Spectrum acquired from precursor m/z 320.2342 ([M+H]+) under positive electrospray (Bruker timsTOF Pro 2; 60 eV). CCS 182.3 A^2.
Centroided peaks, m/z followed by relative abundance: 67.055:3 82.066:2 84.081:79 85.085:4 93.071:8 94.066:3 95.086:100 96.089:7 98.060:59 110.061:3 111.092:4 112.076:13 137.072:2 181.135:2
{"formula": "C18H29N3O2", "smiles": "O=C(NC1CC2CCC1C2)C1CCCN(C(=O)N2CCCC2)C1"}
